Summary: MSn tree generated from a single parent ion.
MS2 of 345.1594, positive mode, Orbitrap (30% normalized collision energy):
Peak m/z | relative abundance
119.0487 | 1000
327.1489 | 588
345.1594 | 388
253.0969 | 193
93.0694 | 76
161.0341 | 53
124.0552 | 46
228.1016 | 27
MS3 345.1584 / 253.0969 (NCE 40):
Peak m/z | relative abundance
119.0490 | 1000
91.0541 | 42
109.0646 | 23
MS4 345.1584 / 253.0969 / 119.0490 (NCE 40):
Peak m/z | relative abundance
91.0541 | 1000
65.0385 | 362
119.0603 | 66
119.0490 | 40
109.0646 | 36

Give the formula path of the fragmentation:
C22H21N2O2+, minus C7H8 gives C15H13N2O2+, minus C7H6N2O gives C8H7O+
Question: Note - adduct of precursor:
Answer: [M+H]+
Question: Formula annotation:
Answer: C22H20N2O2
Question: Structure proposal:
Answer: Cc1ccc(C(=O)Nc2cccc(NC(=O)c3ccc(C)cc3)c2)cc1
